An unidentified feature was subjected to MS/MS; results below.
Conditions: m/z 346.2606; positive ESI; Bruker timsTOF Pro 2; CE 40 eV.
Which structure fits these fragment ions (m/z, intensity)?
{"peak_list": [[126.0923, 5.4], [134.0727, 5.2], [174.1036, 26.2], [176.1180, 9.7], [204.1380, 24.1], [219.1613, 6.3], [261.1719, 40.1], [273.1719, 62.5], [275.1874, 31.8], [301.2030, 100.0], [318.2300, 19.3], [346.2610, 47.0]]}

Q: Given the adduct [M+H]+, what is the neutral mass? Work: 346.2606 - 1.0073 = 345.2533 Da.
Of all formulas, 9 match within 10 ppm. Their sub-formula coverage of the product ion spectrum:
C19H31N5O +1.3 ppm, 94%
C16H32FN5O2 -2.0 ppm, 2%
C19H39NS2 +2.7 ppm, 77%
In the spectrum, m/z 174.1036 is attributed to C10H12N3+ from C19H31N5O, which C19H39NS2 cannot reproduce.
On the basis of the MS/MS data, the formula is C19H31N5O (+1.3 ppm; 7 rings and double bonds).
Can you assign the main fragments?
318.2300 C17H28N5O+, loss of ethylene (C2H4)
301.2030 C17H25N4O+, loss of dimethylamine or ethylamine (C2H7N)
275.1874 C15H23N4O+, loss of C4H9N
273.1719 C15H21N4O+, loss of C4H11N
261.1719 C14H21N4O+, loss of C5H11N
219.1613 C12H19N4+, loss of C7H13NO
176.1180 C10H14N3+, loss of C9H18N2O
174.1036 C10H12N3+, loss of C9H20N2O
126.0923 C7H12NO+, loss of C12H20N4
Substructures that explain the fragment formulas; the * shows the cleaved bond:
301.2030 *C1CCN(c2nc(C(=O)N3CCC(C)CC3)nc(C)c2C)C1
219.1613 *c1nc(C)c(C)c(N2CCC(N(C)C)C2)n1
176.1180 *c1nc(C)c(C)c(N2CCC(*)C2)n1
174.1036 *c1nc(C)c(C)c(N2CCC(*)C2)n1
Annotation: Cc1nc(C(=O)N2CCC(C)CC2)nc(N2CCC(N(C)C)C2)c1C, C19H31N5O
